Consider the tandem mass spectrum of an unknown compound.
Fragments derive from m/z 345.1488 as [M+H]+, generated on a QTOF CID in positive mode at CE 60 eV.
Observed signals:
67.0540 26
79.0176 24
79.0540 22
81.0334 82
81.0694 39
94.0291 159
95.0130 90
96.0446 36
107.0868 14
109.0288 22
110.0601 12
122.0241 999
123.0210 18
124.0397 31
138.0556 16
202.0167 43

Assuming [M+H]+, what neutral mass results? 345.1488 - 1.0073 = 344.1415 Da.
Of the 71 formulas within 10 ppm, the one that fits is C15H24N2O5S (+2.7 ppm, RDBE 5).
Given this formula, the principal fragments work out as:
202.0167 C7H8NO4S+, loss of C8H17NO
122.0241 C6H4NO2+, loss of C9H21NO3S
95.0130 C5H3O2+, loss of C10H22N2O3S
94.0291 C5H4NO+, loss of C10H21NO4S
81.0334 C5H5O+, loss of C10H20N2O4S
Rough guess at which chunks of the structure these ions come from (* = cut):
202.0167 *C(=O)c1ccc(CNS(C)(=O)=O)o1
95.0130 *C(=O)c1ccc(*)o1
94.0291 *NCc1ccc(*)o1
81.0334 *Cc1ccc(*)o1
Annotated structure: N-{[(1S,3R)-3-(hydroxymethyl)cyclohexyl]methyl}-5-(methanesulfonamidomethyl)furan-2-carboxamide (C15H24N2O5S), CS(=O)(=O)NCc1ccc(C(=O)NCC2CCCC(CO)C2)o1
